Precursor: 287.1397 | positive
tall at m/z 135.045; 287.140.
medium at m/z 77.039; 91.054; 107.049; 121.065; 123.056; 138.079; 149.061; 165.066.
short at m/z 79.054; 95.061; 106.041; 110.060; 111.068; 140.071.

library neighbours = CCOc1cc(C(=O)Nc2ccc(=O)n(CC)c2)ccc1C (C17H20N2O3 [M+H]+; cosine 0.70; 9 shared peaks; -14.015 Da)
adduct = [M+H]+
candidate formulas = C9H18N8OS (0.0 ppm), C9H24ClN4O2P (-0.4 ppm), C8H20ClFN6O2 (+1.4 ppm), C16H18N2O3 (+2.4 ppm), C14H15FN6 (-6.3 ppm); 30 CHNOPSFCl formulas within 10 ppm
formula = C16H18N2O3
fragments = 165.066 C8H9N2O2+; 149.061 C9H9O2+; 138.079 C7H10N2O+; 135.045 C8H7O2+; 121.065 C8H9O+; 107.049 C7H7O+; 91.054 C7H7+; 77.039 C6H5+
diagnostic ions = 135.045 = methylenedioxybenzyl or methoxybenzoyl; 77.039 = phenyl
smiles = COc1cc(C(=O)Nc2cn(C)c(=O)cc2C)ccc1C
name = N-(1,4-dimethyl-6-oxo-1,6-dihydropyridin-3-yl)-3-methoxy-4-methylbenzamide
instrument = Bruker timsTOF Pro 2
collision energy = stepped 20/40/60 eV
ccs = 173.4
